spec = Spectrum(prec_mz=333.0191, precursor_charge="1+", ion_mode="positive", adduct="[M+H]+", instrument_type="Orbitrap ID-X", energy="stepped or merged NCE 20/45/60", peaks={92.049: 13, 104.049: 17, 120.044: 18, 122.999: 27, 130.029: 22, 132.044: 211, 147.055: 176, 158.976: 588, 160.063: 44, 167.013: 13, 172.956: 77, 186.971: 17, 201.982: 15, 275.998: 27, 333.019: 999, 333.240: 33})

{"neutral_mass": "332.0119", "formula": "C16H10Cl2N2O2", "smiles": "c1c(C(=O)Cn2cnc3ccccc3c2=O)ccc(Cl)c1Cl"}
